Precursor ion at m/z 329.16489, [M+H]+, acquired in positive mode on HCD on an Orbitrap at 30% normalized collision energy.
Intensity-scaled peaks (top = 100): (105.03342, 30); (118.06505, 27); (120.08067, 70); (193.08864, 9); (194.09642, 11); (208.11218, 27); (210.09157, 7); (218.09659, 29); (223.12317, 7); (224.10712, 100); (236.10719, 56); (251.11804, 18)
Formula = C22H20N2O
Smiles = O=C(c1ccccc1)C1N(c2ccccc2)CCN1c1ccccc1
